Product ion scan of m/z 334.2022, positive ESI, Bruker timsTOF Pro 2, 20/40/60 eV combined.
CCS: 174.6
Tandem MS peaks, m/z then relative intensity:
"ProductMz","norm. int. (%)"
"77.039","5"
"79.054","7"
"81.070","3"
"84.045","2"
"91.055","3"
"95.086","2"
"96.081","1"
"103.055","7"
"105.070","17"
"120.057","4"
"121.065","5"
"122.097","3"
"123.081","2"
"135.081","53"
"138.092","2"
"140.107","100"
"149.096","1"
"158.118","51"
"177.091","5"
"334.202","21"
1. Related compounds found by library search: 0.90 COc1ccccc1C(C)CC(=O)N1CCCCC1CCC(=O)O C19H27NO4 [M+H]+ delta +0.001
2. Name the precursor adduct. [M+H]+
3. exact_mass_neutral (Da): 333.1940
4. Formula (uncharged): C19H27NO4
5. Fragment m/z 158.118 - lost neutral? C11H12O2
6. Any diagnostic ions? 91.055 = benzyl/tropylium, 77.039 = phenyl
7. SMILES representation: COc1cccc(C(C)CC(=O)N2CCCCC2CCC(=O)O)c1
8. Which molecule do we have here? 3-{1-[3-(3-methoxyphenyl)butanoyl]piperidin-2-yl}propanoic acid
